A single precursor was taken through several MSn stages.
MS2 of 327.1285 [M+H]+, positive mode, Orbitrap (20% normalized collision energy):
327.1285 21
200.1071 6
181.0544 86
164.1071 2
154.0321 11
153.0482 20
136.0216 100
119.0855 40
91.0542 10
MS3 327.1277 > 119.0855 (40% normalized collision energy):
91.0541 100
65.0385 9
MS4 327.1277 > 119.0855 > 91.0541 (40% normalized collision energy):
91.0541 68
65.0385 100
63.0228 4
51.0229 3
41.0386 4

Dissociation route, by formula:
C17H19N4OS+ -(C8H8N4OS)-> C9H11+ -(C2H4)-> C7H7+
Q: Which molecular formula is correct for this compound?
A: C17H18N4OS
Q: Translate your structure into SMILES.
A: CCC(C(=O)NCc1cn(-c2cccs2)nn1)c1ccccc1
